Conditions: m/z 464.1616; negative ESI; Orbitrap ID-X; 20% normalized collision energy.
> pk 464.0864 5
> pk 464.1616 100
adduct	[M-H]-
formula	C28H23N3O4
